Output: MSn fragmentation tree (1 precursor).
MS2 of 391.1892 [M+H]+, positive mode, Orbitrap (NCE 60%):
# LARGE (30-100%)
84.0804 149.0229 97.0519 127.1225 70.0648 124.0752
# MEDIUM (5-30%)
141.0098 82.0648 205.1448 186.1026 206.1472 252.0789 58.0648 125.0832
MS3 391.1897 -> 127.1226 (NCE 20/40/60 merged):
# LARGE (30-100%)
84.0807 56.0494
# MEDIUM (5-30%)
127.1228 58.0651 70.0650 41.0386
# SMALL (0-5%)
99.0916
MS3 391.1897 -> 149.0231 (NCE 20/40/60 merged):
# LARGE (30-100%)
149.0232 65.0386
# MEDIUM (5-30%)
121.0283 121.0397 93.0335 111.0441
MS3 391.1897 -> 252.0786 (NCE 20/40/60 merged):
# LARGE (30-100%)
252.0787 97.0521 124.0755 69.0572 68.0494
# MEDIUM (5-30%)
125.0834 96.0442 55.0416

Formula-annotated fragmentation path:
C20H28ClN4O2+ -(C13H13ClN2O2)-> C7H15N2+
C20H28ClN4O2+ -(C7H13N3)-> C13H15ClNO2+
{"formula": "C20H27ClN4O2", "smiles": "C(=O)(COc1ccc(Cl)cc1)N1CCCN(CCn2nc(C)cc2C)CC1"}
